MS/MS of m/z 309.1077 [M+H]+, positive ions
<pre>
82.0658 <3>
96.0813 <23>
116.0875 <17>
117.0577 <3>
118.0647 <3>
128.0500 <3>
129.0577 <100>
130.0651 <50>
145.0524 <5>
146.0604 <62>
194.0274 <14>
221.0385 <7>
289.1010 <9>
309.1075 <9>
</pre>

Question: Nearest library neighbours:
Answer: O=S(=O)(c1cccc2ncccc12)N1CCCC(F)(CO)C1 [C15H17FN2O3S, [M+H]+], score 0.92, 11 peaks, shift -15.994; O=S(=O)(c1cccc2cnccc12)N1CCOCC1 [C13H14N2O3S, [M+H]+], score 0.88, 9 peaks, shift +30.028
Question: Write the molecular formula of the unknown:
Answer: C15H17FN2O2S
Question: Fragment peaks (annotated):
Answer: 289.1010 C15H17N2O2S+, 221.0385 C10H9N2O2S+, 194.0274 C9H8NO2S+, 130.0651 C9H8N+, 129.0577 C9H7N+, 128.0500 C9H6N+, 116.0875 C6H11FN+, 96.0813 C6H10N+
Question: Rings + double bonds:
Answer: 8
Question: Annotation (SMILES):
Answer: CC1(F)CCCN(S(=O)(=O)c2ccc3ncccc3c2)C1
Question: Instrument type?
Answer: Bruker timsTOF Pro 2
Question: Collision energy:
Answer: 40 eV
Question: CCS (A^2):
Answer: 171.0
